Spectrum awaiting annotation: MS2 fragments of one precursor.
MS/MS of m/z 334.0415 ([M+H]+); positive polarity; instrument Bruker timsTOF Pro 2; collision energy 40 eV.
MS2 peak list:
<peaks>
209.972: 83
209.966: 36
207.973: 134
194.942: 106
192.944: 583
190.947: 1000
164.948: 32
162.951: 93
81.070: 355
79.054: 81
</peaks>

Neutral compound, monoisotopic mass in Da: 333.0335
What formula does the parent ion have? C14H15Cl2FNO3+
Which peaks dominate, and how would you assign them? 207.973 C7H5Cl2FNO+, 190.947 C7H2Cl2FO+, 162.951 C6H2Cl2F+, 81.070 C6H9+, 79.054 C6H7+
Label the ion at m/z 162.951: C6H2Cl2F+
Which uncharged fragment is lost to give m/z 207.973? C7H10O2
Identify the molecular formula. C14H14Cl2FNO3
Rings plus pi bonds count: 7
What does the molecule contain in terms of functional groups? carboxylic acid; amide; benzene ring; aryl fluoride; aryl chloride
Top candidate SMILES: O=C(NC1CCC(C(=O)O)CC1)c1cc(F)c(Cl)cc1Cl
